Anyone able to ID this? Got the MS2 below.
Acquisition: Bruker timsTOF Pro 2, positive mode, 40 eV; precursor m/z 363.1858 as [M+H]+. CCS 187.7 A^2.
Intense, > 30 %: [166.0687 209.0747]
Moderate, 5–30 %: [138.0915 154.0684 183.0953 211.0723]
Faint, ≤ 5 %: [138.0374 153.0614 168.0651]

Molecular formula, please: C18H26N4O2S. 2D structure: O=C1CCC(NC(=O)NCCc2nc3c(s2)CCCC3)C2(CCC2)N1.
